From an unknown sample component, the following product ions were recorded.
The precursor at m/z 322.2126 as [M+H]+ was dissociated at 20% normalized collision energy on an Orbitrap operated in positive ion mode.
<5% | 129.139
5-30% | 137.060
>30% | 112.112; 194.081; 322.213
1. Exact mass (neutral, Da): 321.2052
2. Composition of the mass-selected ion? C17H28N3O3+
3. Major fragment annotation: 194.081 C10H12NO3+; 137.060 C8H9O2+; 129.139 C7H17N2+; 112.112 C7H14N+
4. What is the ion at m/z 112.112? C7H14N+
5. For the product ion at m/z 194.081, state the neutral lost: C7H16N2
6. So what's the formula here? C17H27N3O3
7. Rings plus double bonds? 6
8. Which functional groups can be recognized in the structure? amide; methoxy; secondary amine; tertiary amine; benzene ring; pyrrolidine
9. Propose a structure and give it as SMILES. CCN1CCCC1CNCc1ccc(OCC(N)=O)c(OC)c1
